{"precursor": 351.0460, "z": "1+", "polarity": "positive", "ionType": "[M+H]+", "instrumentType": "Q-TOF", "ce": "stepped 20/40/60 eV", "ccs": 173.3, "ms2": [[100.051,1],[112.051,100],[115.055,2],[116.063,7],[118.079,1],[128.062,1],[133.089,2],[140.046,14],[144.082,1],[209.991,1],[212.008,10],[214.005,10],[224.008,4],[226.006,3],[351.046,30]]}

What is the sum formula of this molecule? C14H15BrN4O2. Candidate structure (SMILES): Cn1cnn(CC(=O)N2CCc3cc(Br)ccc3C2)c1=O.
